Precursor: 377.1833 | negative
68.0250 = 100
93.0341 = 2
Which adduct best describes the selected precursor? [M+HCOO]-
Formulas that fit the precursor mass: C17H24N4O3 (+0.8 ppm), C12H27F3N4OS (-2.0 ppm), C13H28F3N2O2P (+3.2 ppm), C12H25ClN8O (+3.3 ppm), C17H24F4N2 (-7.4 ppm); 25 CHNOPSFCl formulas within 10 ppm
Which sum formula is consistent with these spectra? C17H24N4O3
Formula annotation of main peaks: 68.0250 C2H2N3-
Annotated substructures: amide, methoxy, benzene ring
Structure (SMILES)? COc1ccc(CCC(=O)NC(C)C(C)n2cncn2)cc1OC
Instrument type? Bruker timsTOF Pro 2
Energy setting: 60 eV
CCS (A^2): 190.3
